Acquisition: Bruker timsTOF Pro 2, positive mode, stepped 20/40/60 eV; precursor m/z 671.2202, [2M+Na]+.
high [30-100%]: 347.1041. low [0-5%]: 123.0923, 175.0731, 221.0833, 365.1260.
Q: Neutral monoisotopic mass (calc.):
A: 324.1144
Q: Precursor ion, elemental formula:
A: C30H40N4NaO8S2+
Q: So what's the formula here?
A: C15H20N2O4S
Q: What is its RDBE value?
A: 7
Q: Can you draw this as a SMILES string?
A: C1CCOCC1NC(=O)c1cccc(S(=O)(=O)NCC=C)c1
